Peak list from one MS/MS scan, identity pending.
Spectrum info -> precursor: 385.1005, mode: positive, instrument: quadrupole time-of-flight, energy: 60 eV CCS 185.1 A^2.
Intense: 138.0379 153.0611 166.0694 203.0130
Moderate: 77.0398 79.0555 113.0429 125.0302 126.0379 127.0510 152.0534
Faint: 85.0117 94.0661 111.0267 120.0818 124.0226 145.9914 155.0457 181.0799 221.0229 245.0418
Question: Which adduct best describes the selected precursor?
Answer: [M+H]+
Question: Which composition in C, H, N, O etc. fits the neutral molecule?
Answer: C15H20N4O4S2
Question: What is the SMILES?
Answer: C1CCc2nc(CCNS(=O)(=O)c3cn(C)c(=O)n(C)c3=O)sc2C1
